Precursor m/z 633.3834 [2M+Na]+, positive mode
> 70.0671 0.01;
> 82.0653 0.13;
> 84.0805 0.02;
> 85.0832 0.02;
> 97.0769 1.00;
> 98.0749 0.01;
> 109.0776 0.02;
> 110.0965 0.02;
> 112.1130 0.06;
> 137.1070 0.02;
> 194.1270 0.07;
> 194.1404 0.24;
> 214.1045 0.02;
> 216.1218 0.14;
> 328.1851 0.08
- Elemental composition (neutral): C14H23N7O
- What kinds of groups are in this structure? tertiary amine, pyrrolidine
- Structure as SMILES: CCCn1nnnc1CN1CCCC1c1noc(C(C)C)n1
- Instrument: Bruker timsTOF Pro 2
- Which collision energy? 60 eV
- Collision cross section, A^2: 244.5
